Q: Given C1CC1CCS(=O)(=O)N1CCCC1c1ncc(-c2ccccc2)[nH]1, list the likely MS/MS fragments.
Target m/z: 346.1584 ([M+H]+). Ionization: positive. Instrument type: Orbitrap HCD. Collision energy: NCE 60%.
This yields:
Tall (30-100%):
118.065; 145.076; 158.083; 183.091; 184.099; 197.107
Medium (5-30%):
69.069; 70.065; 91.054; 170.083; 171.092; 172.027; 182.083; 185.107; 195.091; 206.048
